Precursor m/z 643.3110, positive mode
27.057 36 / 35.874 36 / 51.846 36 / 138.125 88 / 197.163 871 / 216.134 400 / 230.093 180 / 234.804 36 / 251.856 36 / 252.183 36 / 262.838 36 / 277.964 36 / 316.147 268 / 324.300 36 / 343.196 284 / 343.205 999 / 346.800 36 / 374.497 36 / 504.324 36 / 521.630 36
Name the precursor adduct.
[2M+Na]+
What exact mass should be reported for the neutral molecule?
310.1605
Predicted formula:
C15H20F2N4O
Resolved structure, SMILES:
C(#N)c1cn(C(C)(C)C)nc1NC(=O)C1CCC(F)(F)CC1
Instrument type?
Bruker timsTOF Pro 2
Energy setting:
60 eV
CCS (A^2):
253.8
